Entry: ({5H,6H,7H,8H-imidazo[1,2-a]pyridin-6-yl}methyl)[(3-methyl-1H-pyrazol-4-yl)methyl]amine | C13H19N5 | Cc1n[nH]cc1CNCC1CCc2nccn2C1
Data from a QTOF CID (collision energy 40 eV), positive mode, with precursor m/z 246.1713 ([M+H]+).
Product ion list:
(95.0608,100)  (152.1179,28)  (123.0921,10)  (121.0764,4)  (135.0918,4)  (81.0445,3)  (68.0501,3)
Ion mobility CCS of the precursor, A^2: 155.3
